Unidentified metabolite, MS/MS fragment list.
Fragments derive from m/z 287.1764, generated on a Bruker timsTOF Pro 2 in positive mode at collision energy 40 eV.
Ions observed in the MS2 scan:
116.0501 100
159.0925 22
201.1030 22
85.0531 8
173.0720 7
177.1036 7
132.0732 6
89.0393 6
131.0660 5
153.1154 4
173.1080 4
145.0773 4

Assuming [M+H]+, subtracting the adduct gives 287.1764 - 1.0073 = 286.1691 Da for the neutral.
Mass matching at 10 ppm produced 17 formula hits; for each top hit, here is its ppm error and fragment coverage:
C8H24FN6O2P +3.1 ppm, 40%
C17H22N2O2 +3.5 ppm, 94%
C7H20F2N8O2 +4.9 ppm, 38%
Chosen: C17H22N2O2. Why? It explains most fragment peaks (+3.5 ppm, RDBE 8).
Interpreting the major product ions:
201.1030 C12H13N2O+, loss of C5H10O
177.1036 C10H13N2O+, loss of C7H10O
173.0720 C10H9N2O+, loss of C7H14O
159.0925 C10H11N2+, loss of C7H12O2
116.0501 C8H6N+, loss of C9H17NO2
89.0393 C7H5+, loss of C10H18N2O2
85.0531 C4H7NO+, loss of C13H16NO
Cleavage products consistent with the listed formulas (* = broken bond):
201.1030 *C1COCCN1Cc1ccccc1C#N
177.1036 *OCCN(*)Cc1ccccc1C#N
173.0720 *OCCN(*)Cc1ccccc1C#N
159.0925 *CCN(*)Cc1ccccc1C#N
The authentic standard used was 2-{[3-(2-hydroxycyclopentyl)morpholin-4-yl]methyl}benzonitrile, C17H22N2O2, SMILES C1COCC(C2CCCC2O)N1Cc1ccccc1C#N.
